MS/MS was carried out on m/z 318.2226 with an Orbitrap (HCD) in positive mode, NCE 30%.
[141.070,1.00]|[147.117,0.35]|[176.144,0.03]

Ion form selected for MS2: [M+H]+. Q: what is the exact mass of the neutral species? 317.2143. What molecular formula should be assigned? C23H27N. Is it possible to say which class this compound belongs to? Benzenoids / Naphthalenes. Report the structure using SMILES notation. CN(Cc1ccc(C(C)(C)C)cc1)Cc1cccc2ccccc12. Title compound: butenafine.
